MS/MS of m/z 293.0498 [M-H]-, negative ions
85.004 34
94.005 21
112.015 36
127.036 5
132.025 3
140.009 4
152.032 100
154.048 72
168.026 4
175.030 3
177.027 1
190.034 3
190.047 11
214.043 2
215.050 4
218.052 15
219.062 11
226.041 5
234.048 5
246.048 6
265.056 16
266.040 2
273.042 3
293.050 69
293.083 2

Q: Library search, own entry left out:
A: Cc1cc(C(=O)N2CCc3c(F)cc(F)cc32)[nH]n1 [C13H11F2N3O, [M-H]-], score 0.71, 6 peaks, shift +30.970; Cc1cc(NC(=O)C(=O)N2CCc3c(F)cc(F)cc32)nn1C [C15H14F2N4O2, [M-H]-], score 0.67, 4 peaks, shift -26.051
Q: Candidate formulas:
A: C9H9F3N4O4 (-1.7 ppm), C6H16ClFN4O4S (+2.0 ppm), C12H8F2N4O3 (+2.1 ppm), C8H7FN10S (+3.7 ppm); 59 CHNOPSFCl formulas within 10 ppm
Q: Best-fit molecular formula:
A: C12H8F2N4O3
Q: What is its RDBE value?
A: 10
Q: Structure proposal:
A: c1([N+](=O)[O-])c[nH]nc1C(=O)N1CCc2c(F)cc(F)cc21
Q: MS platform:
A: Bruker timsTOF Pro 2
Q: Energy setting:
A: 40 eV
Q: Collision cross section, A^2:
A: 158.2
